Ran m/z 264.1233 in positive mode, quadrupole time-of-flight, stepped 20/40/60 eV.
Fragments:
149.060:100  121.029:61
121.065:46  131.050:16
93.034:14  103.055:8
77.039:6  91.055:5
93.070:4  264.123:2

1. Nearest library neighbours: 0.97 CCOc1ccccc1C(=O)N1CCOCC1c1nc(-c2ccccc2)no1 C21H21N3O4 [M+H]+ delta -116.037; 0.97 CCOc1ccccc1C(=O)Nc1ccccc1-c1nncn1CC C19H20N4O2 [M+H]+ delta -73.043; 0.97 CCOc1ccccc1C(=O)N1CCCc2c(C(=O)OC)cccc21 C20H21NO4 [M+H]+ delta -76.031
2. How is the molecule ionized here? [M+H]+
3. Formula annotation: C14H17NO4
4. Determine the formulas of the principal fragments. 149.060 C9H9O2+; 131.050 C9H7O+; 121.065 C8H9O+; 121.029 C7H5O2+; 103.055 C8H7+; 93.034 C6H5O+; 91.055 C7H7+; 77.039 C6H5+
5. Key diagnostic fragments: 77.039 = phenyl
6. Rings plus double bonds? 7
7. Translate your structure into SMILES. CCOc1ccccc1C(=O)N1CCCC1C(=O)O
